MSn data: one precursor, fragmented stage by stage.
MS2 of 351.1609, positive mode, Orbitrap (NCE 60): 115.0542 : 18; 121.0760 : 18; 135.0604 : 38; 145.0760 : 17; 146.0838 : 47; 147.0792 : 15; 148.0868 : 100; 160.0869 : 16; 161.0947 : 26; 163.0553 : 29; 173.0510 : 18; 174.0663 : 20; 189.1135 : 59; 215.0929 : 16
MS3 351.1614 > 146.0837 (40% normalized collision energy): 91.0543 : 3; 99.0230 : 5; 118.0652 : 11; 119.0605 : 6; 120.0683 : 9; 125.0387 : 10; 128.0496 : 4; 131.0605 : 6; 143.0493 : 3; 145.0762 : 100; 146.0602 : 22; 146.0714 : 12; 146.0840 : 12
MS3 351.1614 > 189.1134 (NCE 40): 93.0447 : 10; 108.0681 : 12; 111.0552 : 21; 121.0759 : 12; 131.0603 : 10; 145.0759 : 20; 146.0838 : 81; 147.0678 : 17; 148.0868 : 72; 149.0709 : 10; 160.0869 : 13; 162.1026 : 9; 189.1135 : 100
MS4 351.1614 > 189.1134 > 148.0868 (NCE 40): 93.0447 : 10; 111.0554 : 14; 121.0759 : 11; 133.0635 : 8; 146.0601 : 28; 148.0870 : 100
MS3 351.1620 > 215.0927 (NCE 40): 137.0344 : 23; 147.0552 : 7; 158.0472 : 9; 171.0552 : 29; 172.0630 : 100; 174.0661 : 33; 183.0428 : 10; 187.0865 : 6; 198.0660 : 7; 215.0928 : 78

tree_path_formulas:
C20H20FN4O+ -(C10H7FO)-> C10H13N4+ -(C2H3N)-> C8H10N3+
C20H20FN4O+ -(C9H9F)-> C11H11N4O+
Ionized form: [M+H]+. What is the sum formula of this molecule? C20H19FN4O. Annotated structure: Cc1cc(C)n(-c2ccc(NC(=O)C3CC3c3ccc(F)cc3)cn2)n1.
